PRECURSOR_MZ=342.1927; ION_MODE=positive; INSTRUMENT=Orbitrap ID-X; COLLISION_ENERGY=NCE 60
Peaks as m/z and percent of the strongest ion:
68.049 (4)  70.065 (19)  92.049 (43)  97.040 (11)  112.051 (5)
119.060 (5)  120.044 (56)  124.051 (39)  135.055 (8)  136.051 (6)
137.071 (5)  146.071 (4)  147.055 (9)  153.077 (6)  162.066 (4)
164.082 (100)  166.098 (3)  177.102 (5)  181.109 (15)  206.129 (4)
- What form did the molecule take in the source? [M+H]+
- Exact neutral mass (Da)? 341.1852
- Molecular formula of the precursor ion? C18H24N5O2+
- Which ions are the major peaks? 164.082 C8H10N3O+, 124.051 C5H6N3O+, 120.044 C7H6NO+, 92.049 C6H6N+, 70.065 C4H8N+
- The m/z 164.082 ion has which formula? C8H10N3O+
- Product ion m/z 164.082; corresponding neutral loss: C10H14N2O
- Characteristic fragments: 70.065 = pyrrolinium (proline/pyrrolidine immonium)
- Formula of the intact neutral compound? C18H23N5O2
- Compute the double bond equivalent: 10
- Please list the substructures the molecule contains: amide; aniline nitrogen; pyridine; pyrrolidine
- Proposed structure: CCCOc1nccnc1N1CCC(NC(=O)Cc2cccnc2)C1
- Title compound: N-[1-(3-PROPOXYPYRAZIN-2-YL)PYRROLIDIN-3-YL]-2-(PYRIDIN-3-YL)ACETAMIDE
